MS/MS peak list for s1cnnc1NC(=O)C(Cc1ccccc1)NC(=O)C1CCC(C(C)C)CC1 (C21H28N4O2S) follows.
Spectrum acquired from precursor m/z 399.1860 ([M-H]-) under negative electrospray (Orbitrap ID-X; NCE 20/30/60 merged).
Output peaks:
major [> 30 %] at m/z 99.9966, 399.1838.
moderate [5–30 %] at m/z 41.0139, 57.9749, 66.0089, 188.0813, 247.0643, 298.1790, 340.2008.
minor [≤ 5 %] at m/z 72.9858, 97.0271, 171.0547.
